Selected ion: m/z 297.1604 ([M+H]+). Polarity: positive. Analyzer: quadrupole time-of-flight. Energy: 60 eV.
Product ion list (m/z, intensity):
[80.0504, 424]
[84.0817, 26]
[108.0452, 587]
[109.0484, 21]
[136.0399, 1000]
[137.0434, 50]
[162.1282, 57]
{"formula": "C18H20N2O2", "smiles": "Cc1ccc(C(=O)N2CCC(c3ccccc3)CC2)c(=O)[nH]1"}
